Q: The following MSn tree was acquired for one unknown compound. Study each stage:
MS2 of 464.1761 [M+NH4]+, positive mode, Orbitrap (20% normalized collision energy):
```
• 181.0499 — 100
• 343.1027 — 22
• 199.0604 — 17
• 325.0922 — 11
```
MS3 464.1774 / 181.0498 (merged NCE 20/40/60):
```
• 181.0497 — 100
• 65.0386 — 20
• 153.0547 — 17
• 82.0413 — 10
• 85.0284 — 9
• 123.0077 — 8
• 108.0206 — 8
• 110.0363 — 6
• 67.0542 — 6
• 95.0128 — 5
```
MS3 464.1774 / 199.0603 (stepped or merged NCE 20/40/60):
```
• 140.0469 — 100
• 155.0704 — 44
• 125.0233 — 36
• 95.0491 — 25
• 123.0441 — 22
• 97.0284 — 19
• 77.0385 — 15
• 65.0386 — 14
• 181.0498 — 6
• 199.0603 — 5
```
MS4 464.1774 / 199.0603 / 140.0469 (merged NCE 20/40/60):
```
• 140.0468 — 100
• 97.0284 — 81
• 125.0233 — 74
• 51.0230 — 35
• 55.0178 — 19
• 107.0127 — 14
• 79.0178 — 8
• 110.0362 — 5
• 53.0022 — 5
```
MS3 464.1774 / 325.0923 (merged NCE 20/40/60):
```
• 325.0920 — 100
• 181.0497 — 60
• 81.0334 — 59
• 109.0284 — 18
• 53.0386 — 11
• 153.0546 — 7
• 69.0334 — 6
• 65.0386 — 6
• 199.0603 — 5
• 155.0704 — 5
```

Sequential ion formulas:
C19H30NO12+, minus C10H21NO8 gives C9H9O4+
C19H30NO12+, minus C10H19NO7 gives C9H11O5+, minus C2H3O2 gives C7H8O3+
C19H30NO12+, minus C4H13NO4 gives C15H17O8+
Question: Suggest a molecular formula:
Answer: C19H26O12
Question: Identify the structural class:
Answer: Tannins / Hydrolyzable tannins
Question: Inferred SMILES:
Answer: COc1cc(C(=O)OCC2OC(OC(C)(C)C(=O)O)C(O)C(O)C2O)cc(OC)c1O
